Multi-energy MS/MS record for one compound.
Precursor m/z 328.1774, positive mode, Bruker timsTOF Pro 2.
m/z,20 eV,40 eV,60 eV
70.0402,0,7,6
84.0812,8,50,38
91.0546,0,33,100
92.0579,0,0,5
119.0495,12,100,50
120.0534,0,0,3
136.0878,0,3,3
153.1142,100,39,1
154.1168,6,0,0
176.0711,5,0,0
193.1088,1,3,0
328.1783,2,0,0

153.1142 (C7H13N4+) dominates at low energy and 91.0546 (C7H7+) at high energy.
Determine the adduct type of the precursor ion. [M+H]+. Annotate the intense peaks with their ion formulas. 153.1142 C7H13N4+; 119.0495 C8H7O+; 91.0546 C7H7+; 84.0812 C5H10N+. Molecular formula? C17H21N5O2. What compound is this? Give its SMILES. Cc1ccccc1C(=O)NCC(=O)N1CCCCC1c1nc[nH]n1.
